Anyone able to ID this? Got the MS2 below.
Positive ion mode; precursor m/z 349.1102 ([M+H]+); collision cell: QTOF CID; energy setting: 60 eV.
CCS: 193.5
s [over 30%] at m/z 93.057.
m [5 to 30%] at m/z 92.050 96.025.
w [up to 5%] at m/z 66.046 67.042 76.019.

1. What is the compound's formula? C19H13FN4O2
2. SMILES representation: Fc1cncc(-c2nc(-c3cccc(OCc4cccnc4)c3)no2)c1
